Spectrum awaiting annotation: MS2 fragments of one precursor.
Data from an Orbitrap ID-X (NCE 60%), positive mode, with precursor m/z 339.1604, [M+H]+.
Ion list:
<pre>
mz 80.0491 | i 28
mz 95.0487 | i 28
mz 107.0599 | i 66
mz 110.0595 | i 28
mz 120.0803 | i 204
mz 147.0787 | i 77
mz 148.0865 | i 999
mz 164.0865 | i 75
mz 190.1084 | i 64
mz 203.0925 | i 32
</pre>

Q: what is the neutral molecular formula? C19H19FN4O
Which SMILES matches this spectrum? Cc1cc(C(=O)N2CCc3cc(F)cc(C)c3C2)c2c(C)[nH]nc2n1
